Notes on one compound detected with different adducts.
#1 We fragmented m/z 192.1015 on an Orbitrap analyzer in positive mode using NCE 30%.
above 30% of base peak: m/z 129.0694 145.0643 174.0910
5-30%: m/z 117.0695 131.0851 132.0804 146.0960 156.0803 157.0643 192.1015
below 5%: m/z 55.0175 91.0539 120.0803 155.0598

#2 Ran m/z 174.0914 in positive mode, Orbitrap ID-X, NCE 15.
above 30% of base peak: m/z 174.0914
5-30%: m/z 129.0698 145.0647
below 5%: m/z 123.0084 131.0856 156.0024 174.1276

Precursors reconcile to 191.0942 from 192.1015 as [M+H]+, 191.0947 from 174.0914 as [M+H-H2O]+.
Best-fit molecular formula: C11H13NO2. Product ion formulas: from the [M+H-H2O]+ precursor, 145.0647 C10H9O+; 129.0698 C10H9+. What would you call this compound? (3S,4R)-4-phenylpyrrolidine-3-carboxylic acid. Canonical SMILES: O=C(O)C1CNCC1c1ccccc1.
